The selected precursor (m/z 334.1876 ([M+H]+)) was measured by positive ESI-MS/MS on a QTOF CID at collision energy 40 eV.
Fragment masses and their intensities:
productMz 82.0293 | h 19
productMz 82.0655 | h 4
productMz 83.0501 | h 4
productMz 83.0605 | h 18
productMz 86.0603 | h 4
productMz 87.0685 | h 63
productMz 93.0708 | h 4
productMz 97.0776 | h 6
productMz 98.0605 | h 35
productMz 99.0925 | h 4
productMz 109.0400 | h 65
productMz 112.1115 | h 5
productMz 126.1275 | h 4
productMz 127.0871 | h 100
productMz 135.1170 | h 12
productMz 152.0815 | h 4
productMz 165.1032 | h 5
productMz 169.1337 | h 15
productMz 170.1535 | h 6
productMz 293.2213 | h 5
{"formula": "C16H23N5O3", "groups": "amide; tertiary amine", "smiles": "CC(C)C(NC(=O)c1cc(CN(C)C)on1)c1nc(C2CC2)no1", "name": "N-[1-(3-cyclopropyl-1,2,4-oxadiazol-5-yl)-2-methylpropyl]-5-[(dimethylamino)methyl]-1,2-oxazole-3-carboxamide"}
